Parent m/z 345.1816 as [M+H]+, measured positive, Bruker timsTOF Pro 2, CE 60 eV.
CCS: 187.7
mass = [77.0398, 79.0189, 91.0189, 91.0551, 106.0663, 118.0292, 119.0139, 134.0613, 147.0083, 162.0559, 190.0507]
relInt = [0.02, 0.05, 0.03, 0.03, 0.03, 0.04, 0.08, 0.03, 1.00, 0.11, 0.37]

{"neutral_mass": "344.1736", "formula": "C19H24N2O4", "precursor_ion": "C19H25N2O4+", "fragments": "190.0507 C10H8NO3+, 162.0559 C9H8NO2+, 147.0083 C8H3O3+, 119.0139 C7H3O2+, 79.0189 C5H3O+", "smiles": "O=C1NCCOc2ccc(C(=O)N3CCC4(CCOCC4)CC3)cc21"}
